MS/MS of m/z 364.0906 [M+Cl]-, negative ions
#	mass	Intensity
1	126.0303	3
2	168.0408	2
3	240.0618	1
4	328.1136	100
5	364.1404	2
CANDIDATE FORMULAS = C15H24NO3PS (-0.8 ppm), C11H21F2N3O4S (-2.7 ppm), C13H19N3O7 (-3.3 ppm); 26 CHNOPSFCl formulas within 5 ppm
FORMULA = C13H19N3O7
FRAGMENTS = 328.1136 C13H18N3O7-
CLASS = Pyrimidine nucleosides
SMILES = CC(C)C(=O)OCC1OC(n2ccc(NO)nc2=O)C(O)C1O
INSTRUMENT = Orbitrap ID-X
COLLISION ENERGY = 15% (normalized)
